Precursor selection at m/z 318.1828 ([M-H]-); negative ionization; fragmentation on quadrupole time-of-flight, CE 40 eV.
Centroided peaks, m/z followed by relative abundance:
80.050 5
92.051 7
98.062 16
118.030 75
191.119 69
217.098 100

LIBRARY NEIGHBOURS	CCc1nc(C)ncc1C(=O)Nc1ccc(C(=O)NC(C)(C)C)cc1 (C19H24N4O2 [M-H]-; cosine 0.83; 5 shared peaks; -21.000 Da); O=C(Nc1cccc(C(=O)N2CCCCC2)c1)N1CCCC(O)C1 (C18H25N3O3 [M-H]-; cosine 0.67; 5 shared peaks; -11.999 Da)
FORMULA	C17H25N3O3
FRAGMENTS	217.098 C12H13N2O2-, 191.119 C11H15N2O-, 118.030 C7H4NO-, 98.062 C5H8NO-, 92.051 C6H6N-, 80.050 C5H6N-
RDBE	7
SMILES	CC(C)(C)NC(=O)c1cccc(NC(=O)N2CCCC(O)C2)c1
NAME	N-[3-(tert-butylcarbamoyl)phenyl]-3-hydroxypiperidine-1-carboxamide
